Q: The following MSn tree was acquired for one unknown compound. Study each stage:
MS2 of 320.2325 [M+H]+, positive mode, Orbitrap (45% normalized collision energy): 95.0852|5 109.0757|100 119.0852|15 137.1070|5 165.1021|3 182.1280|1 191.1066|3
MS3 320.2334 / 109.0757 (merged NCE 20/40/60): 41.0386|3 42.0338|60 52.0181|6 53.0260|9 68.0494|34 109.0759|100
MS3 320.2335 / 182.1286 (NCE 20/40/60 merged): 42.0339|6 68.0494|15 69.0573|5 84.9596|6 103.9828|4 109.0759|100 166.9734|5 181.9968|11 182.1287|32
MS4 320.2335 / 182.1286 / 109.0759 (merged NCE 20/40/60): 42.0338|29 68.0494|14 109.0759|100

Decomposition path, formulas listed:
C18H30N3O2+, minus C12H21NO2 gives C6H9N2+
C18H30N3O2+, minus C9H14O gives C9H16N3O+, minus C3H7NO gives C6H9N2+
FORMULA	C18H29N3O2
SMILES	Cc1n[nH]c(C)c1CC(C)C(=O)NC1CCCC12CCOCC2
